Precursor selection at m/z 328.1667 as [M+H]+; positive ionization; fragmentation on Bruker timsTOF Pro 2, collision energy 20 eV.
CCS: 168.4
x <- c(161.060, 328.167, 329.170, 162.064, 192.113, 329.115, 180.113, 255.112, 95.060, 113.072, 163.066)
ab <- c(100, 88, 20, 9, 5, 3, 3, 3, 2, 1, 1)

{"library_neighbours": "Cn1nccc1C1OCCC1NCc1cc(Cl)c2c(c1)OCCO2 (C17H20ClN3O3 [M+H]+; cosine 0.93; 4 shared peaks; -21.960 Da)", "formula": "C18H21N3O3", "fragments": "161.060 C10H9O2+", "rdbe": "10", "smiles": "c1cc(C2OCCC2NCc2cc3cc(OC)ccc3o2)n(C)n1"}
